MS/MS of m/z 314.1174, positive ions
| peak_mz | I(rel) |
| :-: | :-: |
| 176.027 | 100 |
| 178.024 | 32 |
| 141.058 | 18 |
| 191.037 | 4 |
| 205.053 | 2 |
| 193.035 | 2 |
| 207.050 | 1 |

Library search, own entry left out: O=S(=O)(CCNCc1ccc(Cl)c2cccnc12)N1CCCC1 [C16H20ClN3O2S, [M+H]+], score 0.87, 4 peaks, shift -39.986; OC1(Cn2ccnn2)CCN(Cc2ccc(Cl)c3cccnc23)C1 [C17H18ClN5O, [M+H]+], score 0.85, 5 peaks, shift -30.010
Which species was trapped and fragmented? [M+H]+
Formula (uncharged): C16H16ClN5
Candidate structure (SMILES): c1cc(Cl)c2cccnc2c1CN1CCC(n2ccnn2)C1
Compound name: 5-chloro-8-{[3-(1H-1,2,3-triazol-1-yl)pyrrolidin-1-yl]methyl}quinoline
Which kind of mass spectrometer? Bruker timsTOF Pro 2
Which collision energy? 40 eV
Collision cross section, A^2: 165.2
